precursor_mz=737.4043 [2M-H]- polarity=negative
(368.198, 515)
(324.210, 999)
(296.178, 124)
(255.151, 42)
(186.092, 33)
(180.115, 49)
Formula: C21H27N3O3. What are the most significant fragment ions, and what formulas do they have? 368.198 C21H26N3O3-; 324.210 C20H26N3O-; 296.178 C18H22N3O-. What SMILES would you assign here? CCn1cc(C(=O)N2CCC(C(=O)O)(c3ccccc3)CC2)c(C(C)C)n1. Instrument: Bruker timsTOF Pro 2. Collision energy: 20/40/60 eV combined. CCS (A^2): 281.2.
